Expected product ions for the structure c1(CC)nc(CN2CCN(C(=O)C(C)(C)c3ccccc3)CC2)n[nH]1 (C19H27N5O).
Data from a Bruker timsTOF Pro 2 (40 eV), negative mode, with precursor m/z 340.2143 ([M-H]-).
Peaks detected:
peaks = [(94.040, 30), (109.065, 999), (121.054, 72), (149.084, 400), (151.099, 301), (231.151, 143), (340.215, 579)]
Collision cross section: 186.2
